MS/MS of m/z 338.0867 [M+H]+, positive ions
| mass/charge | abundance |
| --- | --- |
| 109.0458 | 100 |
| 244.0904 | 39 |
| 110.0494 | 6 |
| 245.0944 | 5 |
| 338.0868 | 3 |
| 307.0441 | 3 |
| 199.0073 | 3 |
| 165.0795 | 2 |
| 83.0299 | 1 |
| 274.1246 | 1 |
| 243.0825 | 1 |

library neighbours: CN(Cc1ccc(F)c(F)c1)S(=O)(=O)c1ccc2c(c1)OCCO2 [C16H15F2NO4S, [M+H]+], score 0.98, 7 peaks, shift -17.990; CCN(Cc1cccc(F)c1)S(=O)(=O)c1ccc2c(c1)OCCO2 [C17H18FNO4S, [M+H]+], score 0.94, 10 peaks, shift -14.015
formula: C16H16FNO4S
groups: sulfonamide, benzene ring, aryl fluoride
smiles: CN(Cc1ccccc1F)S(=O)(=O)c1ccc2c(c1)OCCO2
instrument: Bruker timsTOF Pro 2
collision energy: 20 eV
ccs: 170.0
